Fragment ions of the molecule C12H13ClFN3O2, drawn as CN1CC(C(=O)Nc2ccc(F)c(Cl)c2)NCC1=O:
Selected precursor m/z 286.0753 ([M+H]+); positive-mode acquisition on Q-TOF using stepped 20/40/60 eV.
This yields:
	113.071: 1.00
	85.076: 0.91
	215.039: 0.83
	258.081: 0.21
	286.076: 0.14
	156.001: 0.13
	183.996: 0.12
	111.048: 0.12
	146.017: 0.10
	158.017: 0.09
	83.060: 0.04
	135.048: 0.03
